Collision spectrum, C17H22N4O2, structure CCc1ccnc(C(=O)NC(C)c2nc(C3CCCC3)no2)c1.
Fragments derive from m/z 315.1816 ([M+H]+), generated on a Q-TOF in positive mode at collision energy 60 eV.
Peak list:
**Tall** 106.0657
**Medium** 79.0547	77.0391
**Short** 124.0761
CCS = 184.2
